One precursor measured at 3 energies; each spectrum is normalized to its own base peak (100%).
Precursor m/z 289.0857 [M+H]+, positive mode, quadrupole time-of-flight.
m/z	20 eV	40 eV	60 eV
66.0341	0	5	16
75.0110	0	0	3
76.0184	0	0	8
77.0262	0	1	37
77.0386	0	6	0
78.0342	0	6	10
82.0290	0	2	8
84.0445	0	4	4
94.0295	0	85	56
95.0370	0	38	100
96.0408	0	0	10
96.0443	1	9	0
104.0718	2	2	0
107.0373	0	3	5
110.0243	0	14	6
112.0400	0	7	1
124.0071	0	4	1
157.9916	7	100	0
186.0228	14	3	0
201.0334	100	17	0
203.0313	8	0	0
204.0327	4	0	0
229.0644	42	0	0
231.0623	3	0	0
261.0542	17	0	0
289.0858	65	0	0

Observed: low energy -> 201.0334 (C7H9N2O3S+) base peak; high energy -> 95.0370 (C5H5NO+) base peak.
- Anyone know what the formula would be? C11H16N2O5S
- 2D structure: CCOc1ccc(S(=O)(=O)N(C)CCC(=O)O)cn1
